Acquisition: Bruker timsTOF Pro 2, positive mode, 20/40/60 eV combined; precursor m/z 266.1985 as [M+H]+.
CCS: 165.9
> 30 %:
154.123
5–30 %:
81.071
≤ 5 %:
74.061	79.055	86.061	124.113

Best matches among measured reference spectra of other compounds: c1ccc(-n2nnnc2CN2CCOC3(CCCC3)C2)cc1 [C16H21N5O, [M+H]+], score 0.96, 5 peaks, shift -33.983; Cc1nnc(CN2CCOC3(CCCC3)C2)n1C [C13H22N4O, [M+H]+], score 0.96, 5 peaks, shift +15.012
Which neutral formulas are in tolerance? C10H24FN5O2 (-0.7 ppm), C11H28N3O2P (-2.6 ppm), C13H23N5O (+3.6 ppm), C12H27NO5 (+8.7 ppm), C10H27N5OS (-9.1 ppm); 6 CHNOPSFCl formulas within 10 ppm
Give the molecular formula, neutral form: C13H23N5O
Annotate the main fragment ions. 154.123 C9H16NO+; 81.071 C6H9+
What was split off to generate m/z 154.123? C4H8N4
Which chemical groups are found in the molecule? tertiary amine, morpholine
Assigned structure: CCCn1nnnc1CN1CCOC2(CCCC2)C1
